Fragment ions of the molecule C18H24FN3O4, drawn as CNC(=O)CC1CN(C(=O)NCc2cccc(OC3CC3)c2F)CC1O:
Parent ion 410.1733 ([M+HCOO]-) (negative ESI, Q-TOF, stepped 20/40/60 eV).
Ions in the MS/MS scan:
mz_array = { 139.087, 157.098, 203.101, 364.167 };
intensity_array = { 20, 89, 2, 100 };
